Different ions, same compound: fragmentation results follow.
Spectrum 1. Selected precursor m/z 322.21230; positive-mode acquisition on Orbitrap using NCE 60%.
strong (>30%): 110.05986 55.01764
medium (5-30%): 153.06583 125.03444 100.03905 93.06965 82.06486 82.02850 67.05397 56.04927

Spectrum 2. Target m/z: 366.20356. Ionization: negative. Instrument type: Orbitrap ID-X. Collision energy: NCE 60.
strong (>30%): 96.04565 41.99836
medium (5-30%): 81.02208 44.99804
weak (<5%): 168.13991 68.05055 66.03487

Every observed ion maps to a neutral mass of 321.2050 from 322.21230 as [M+H]+, 321.2054 from 366.20356 as [M+HCOO]-.
- Give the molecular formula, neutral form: C17H27N3O3
- Note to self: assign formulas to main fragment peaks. from the [M+HCOO]- precursor, 96.04565 C5H6NO-, 68.05055 C4H6N-, 41.99836 CNO-
- Which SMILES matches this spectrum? CCn1cc(CNC(=O)CCCC2CCCCC2)c(=O)[nH]c1=O
- Molecule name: 4-cyclohexyl-N-[(1-ethyl-2,4-dioxo-1,2,3,4-tetrahydropyrimidin-5-yl)methyl]butanamide
